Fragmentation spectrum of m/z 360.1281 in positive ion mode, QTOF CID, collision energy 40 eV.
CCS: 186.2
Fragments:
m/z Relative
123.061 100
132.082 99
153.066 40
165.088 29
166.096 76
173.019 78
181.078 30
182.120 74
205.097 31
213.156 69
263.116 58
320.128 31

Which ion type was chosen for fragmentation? [M+H]+. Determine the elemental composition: C16H22FNO5S. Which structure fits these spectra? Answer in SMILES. Cc1ccc(CS(=O)(=O)NCC(C(=O)O)C2CCOCC2)c(F)c1. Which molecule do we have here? 3-[(2-fluoro-4-methylphenyl)methanesulfonamido]-2-(oxan-4-yl)propanoic acid.
